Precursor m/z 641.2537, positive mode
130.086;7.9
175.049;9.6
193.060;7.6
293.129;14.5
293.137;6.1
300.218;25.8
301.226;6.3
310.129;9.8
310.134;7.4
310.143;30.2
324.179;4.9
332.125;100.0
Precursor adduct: [2M+Na]+. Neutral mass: 309.1325. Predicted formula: C14H19N3O5. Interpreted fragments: 175.049 C7H8N2NaO2+; 130.086 C6H12NO2+. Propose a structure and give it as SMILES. COC(=O)c1cccc(NC(=O)CN2CC(O)CC(O)C2)n1. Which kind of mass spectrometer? Bruker timsTOF Pro 2. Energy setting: stepped 20/40/60 eV. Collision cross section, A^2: 230.3.
